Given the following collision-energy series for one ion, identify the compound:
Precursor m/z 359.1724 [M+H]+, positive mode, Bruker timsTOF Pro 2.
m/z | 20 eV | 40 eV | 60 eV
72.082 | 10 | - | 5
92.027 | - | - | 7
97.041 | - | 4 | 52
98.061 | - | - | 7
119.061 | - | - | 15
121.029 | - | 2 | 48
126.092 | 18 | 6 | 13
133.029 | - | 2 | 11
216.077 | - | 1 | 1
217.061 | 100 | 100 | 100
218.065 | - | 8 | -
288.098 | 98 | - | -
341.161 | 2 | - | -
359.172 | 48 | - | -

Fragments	288.098 C14H14N3O4+, 217.061 C11H9N2O3+, 133.029 C8H5O2+, 126.092 C7H12NO+, 121.029 C7H5O2+, 97.041 C4H5N2O+, 72.082 C4H10N+
Formula	C18H22N4O4
Smiles	Cc1nc(COc2ccc(C(=O)NCCC(=O)N3CCCC3)cc2)no1
Name	4-[(5-methyl-1,2,4-oxadiazol-3-yl)methoxy]-N-[3-oxo-3-(pyrrolidin-1-yl)propyl]benzamide
